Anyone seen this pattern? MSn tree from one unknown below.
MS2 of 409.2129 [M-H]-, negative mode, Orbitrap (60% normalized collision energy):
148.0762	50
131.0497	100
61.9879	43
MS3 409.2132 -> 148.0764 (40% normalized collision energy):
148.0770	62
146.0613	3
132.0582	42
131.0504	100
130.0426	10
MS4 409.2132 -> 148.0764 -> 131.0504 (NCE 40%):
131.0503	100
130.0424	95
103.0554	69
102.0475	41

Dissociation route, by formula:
C24H29N2O4- -(C15H19NO3)-> C9H10NO- -(H3N)-> C9H7O-
Question: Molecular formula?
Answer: C24H30N2O4
Question: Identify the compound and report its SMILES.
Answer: CCOc1ccc(C2(CNC(=O)NC3CCc4c(O)cccc43)CCOCC2)cc1
